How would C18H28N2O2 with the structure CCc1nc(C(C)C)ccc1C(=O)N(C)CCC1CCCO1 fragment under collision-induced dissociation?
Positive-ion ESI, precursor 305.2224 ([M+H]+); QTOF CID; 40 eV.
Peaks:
major, above 30% of base peak: 176.108
moderate, 5-30%: 133.089 / 148.112 / 161.084 / 178.123
minor, below 5%: 93.071 / 132.081 / 160.077
CCS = 175.4
